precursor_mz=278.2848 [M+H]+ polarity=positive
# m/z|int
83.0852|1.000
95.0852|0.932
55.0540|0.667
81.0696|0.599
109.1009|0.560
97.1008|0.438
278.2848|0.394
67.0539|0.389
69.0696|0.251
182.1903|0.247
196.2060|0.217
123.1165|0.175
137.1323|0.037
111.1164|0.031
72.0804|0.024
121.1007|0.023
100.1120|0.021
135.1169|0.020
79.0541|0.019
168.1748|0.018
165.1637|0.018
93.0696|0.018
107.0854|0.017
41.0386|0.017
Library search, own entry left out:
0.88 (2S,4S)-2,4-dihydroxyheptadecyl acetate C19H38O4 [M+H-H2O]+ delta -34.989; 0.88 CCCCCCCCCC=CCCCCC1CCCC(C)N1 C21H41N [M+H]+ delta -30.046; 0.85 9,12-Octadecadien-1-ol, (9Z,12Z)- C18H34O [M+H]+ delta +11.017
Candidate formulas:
C19H35N (+2.1 ppm)
Assigned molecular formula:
C19H35N
Chemical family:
Piperidines
Compound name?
Perhexiline
Suggested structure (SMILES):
C1CCC(C(CC2CCCCN2)C2CCCCC2)CC1
Which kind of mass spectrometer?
Orbitrap ID-X
Energy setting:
45% (normalized)
